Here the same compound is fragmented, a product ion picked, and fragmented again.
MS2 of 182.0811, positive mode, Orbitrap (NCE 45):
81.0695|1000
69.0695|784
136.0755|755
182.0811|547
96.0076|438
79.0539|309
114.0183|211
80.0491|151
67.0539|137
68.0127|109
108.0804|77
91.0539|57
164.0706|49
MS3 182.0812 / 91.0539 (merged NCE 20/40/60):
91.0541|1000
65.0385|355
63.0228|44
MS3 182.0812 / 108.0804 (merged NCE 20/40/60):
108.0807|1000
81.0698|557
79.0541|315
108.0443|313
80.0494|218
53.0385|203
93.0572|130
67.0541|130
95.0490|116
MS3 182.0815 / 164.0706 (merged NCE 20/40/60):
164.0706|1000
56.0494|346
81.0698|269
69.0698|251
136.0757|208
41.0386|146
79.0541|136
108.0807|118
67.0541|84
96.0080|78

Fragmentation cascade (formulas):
C9H12NO3+, minus C2H2O3 gives C7H10N+
C9H12NO3+, minus H2O gives C9H10NO2+
Which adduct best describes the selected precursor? [M+H]+. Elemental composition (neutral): C9H11NO3. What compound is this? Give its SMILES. O=C(O)c1coc(C2CCCC2)n1.
